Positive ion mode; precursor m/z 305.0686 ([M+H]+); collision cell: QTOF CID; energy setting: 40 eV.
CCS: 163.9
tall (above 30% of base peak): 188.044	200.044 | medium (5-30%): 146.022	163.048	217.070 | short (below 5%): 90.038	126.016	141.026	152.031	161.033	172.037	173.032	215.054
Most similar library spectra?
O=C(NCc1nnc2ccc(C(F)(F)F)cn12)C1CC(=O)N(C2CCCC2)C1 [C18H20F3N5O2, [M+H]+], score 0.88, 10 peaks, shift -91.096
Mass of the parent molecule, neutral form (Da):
304.0606
Write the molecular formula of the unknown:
C11H11F3N4OS
Major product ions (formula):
217.070 C8H8F3N4+; 200.044 C8H5F3N3+; 188.044 C7H5F3N3+
Structural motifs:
amide, thioether, pyridine, trifluoromethyl
Putative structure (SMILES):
CSCC(=O)NCc1nnc2ccc(C(F)(F)F)cn12
